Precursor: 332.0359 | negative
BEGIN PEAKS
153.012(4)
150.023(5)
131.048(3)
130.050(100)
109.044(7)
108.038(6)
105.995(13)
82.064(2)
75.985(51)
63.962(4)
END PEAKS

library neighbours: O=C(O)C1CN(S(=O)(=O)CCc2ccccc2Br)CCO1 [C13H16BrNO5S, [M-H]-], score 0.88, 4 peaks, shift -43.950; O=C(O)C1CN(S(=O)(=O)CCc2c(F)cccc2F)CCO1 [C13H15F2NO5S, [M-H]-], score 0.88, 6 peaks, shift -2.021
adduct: [M-H]-
formula: C13H16ClNO5S
fragments: 150.023 C4H8NO3S-, 130.050 C5H8NO3-, 75.985 CH2NOS-, 63.962 O2S-
groups: carboxylic acid, sulfonamide, benzene ring, morpholine, aryl chloride
smiles: O=C(O)C1CN(S(=O)(=O)CCc2cccc(Cl)c2)CCO1
instrument: Bruker timsTOF Pro 2
collision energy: 60 eV
ccs: 180.7
